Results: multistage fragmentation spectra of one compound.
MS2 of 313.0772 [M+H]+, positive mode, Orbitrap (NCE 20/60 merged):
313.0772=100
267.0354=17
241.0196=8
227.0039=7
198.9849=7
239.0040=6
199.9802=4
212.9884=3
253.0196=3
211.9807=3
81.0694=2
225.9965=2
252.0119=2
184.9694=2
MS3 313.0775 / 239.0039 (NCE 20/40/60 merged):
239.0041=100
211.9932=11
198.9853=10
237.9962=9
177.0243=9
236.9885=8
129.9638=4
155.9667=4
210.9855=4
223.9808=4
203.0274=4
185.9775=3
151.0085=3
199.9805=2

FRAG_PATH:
C14H18ClN2O2S+, minus C4H10O gives C10H8ClN2OS+
Formula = C14H17ClN2O2S
Smiles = COc1ccc(Cl)c2sc(N3CCCC(CO)C3)nc12
